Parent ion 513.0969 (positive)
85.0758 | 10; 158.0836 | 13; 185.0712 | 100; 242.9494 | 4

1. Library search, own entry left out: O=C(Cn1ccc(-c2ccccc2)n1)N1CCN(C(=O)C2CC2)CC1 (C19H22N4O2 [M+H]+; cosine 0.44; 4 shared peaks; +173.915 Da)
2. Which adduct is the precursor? [M+H]+
3. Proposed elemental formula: C22H20ClF3N4O3S
4. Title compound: Smurf1-IN-A01
5. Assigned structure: C1CN(S(=O)(=O)c2ccc(Cl)c(C(F)(F)F)c2)CCN1C(=O)c1ccc(-n2nccc2C)cc1
6. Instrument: Orbitrap ID-X
7. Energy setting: NCE 45
